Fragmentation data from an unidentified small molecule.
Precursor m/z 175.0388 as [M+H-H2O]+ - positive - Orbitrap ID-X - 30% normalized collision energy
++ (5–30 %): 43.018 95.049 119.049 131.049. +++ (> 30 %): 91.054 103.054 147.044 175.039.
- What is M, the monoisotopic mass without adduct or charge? 192.0423
- Precursor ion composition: C10H7O3+
- Ion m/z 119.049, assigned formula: C8H7O+
- So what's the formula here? C10H8O4
- Rings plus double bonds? 7
- Give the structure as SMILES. O=C(O)c1oc2ccccc2c1CO
